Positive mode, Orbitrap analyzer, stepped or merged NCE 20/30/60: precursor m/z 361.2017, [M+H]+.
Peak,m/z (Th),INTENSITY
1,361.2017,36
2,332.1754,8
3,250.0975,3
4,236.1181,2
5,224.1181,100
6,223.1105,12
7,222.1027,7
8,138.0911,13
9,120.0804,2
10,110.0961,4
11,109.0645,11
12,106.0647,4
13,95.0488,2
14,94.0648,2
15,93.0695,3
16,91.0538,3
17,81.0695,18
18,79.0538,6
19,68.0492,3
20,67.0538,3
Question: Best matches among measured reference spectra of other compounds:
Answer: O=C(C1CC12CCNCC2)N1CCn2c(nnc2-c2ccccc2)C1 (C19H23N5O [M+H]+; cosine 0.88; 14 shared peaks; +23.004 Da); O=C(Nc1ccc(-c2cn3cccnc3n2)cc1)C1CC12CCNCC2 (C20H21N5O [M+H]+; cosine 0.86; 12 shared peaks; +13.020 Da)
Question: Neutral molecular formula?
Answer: C22H24N4O
Question: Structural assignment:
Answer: Cc1cccn2cc(-c3ccc(NC(=O)C4CC45CCNCC5)cc3)nc12
